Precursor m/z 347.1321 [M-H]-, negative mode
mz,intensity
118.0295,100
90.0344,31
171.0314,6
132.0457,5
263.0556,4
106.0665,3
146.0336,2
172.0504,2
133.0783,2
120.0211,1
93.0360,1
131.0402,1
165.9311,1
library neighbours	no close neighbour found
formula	C17H18F2N4O2
fragments	263.0556 C14H7N4O2-; 132.0457 C8H6NO-; 118.0295 C7H4NO-; 106.0665 C7H8N-; 90.0344 C6H4N-
groups	amide, benzene ring, pyrazole
smiles	CC(C)Cn1ncc(C(=O)NCc2nc3ccccc3o2)c1C(F)F
instrument	Bruker timsTOF Pro 2
collision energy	60 eV
ccs	198.8
